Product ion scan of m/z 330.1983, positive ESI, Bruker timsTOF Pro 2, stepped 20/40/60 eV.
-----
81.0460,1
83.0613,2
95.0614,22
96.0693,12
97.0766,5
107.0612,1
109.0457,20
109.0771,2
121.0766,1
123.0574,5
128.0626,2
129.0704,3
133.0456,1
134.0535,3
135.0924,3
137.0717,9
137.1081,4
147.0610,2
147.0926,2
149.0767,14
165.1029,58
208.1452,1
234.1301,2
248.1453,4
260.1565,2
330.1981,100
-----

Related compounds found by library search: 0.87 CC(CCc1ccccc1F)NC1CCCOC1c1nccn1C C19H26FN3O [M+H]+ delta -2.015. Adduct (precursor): [M+H]+. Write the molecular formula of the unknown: C19H24FN3O. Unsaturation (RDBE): 9. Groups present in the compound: secondary amine; benzene ring; imidazole; aryl fluoride. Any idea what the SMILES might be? Cn1ccnc1C1OCCCC1NC1CC(c2ccc(F)cc2)C1.
